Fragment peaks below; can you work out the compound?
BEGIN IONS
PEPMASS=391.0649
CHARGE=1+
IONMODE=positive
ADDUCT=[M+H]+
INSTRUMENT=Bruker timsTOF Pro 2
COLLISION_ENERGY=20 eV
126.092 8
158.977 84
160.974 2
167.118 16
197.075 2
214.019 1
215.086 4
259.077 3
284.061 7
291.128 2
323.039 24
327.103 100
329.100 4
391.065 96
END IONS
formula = C16H20Cl2N2O3S
smiles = O=C(C1CC1)N1CCCN(S(=O)(=O)Cc2ccc(Cl)cc2Cl)CC1
